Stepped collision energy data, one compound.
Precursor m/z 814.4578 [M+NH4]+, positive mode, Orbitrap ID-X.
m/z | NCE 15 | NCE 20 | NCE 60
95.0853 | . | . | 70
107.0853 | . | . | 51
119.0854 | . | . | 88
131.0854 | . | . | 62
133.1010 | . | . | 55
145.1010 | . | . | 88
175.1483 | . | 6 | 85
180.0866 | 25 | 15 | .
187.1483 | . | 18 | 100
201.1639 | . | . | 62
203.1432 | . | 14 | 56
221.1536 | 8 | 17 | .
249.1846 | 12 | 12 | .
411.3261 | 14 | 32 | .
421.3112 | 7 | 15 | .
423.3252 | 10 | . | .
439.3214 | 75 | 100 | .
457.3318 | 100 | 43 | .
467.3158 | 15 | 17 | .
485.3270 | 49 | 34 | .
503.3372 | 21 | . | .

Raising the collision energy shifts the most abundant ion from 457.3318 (C29H45O4+) to 187.1483 (C14H19+).
Write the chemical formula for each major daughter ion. 503.3372 C30H47O6+, 485.3270 C30H45O5+, 467.3158 C30H43O4+, 457.3318 C29H45O4+, 439.3214 C29H43O3+, 421.3112 C29H41O2+, 411.3261 C28H43O2+, 249.1846 C16H25O2+
Empirical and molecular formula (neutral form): C41H64O15
Give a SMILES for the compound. CC1(C)CCC2(C(=O)OC3OC(CO)C(O)C(O)C3O)C(O)CC3(C)C(=CCC4C5(C)CCC(OC6OCC(O)C(O)C6O)C(C)(C(=O)O)C5CCC43C)C2C1
Can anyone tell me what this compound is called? Dianchinenoside B
